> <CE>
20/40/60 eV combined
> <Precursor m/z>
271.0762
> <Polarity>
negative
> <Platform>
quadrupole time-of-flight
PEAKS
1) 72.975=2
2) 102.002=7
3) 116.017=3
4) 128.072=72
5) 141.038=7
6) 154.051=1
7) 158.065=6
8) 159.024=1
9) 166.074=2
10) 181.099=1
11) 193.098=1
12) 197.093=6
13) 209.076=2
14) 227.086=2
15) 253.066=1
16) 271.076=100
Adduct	[M-H]-
Formula	C11H16N2O4S
Groups	carboxylic acid, amide, lactam, thioether
Smiles	C(=O)(O)C1(NC(=O)CN2CSCC2=O)CCCC1
